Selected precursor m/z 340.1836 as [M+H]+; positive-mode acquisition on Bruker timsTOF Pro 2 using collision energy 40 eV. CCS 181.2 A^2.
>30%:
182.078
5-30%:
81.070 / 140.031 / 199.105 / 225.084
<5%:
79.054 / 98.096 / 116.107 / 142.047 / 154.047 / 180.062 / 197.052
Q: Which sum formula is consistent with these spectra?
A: C17H23F2N3O2
Q: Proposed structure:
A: O=C(NCC1CCCC1O)NC1CCN(c2ccc(F)cc2F)C1
Q: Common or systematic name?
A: 1-[1-(2,4-difluorophenyl)pyrrolidin-3-yl]-3-[(2-hydroxycyclopentyl)methyl]urea
